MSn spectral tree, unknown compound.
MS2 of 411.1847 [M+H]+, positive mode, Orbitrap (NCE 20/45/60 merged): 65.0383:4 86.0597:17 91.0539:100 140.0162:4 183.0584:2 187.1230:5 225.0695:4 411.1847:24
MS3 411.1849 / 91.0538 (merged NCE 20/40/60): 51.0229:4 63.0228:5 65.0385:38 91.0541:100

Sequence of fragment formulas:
C22H27N4O2S+, minus C15H20N4O2S gives C7H7+
{"formula": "C22H26N4O2S", "smiles": "Cc1nn(Cc2ccccc2)c(C)c1C1COCCN1C(=O)CCc1cncs1"}
